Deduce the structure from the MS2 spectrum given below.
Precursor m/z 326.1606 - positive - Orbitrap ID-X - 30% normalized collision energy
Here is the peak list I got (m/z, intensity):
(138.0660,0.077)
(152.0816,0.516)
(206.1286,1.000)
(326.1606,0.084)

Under [M+H]+, neutral M equals 326.1606 - 1.0073 = 325.1533 Da.
Taking C17H19N5O2 from the 15 candidates at 5 ppm (-1.7 ppm error, RDBE 11).
Breaking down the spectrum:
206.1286 C11H16N3O+, loss of C6H4N2O
152.0816 C7H10N3O+, loss of C10H10N2O
138.0660 C6H8N3O+, loss of C11H12N2O
Substructure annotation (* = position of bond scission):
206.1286 *CC1CCCN(c2cc(OC)ncn2)C1
Spectrum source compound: COc1cc(N2CCCC(COc3cc(C#N)ccn3)C2)ncn1, C17H19N5O2.
